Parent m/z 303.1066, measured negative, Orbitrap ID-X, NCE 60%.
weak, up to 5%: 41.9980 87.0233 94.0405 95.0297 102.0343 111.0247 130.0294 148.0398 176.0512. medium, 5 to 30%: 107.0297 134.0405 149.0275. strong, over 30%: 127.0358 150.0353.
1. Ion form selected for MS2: [M-H]-
2. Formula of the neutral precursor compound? C15H14F2N4O
3. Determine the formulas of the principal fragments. 134.0405 C8H5FN-, 127.0358 C7H5F2-, 107.0297 C7H4F-, 94.0405 C4H4N3-, 87.0233 C7H3-
4. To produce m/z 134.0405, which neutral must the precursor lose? C7H8FN3O
5. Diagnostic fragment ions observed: 41.9980 = cyanate
6. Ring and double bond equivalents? 10
7. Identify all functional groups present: amide; benzene ring; aryl fluoride
8. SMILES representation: O=C(Cc1ccc(F)cc1F)NC1CN(c2cnccn2)C1
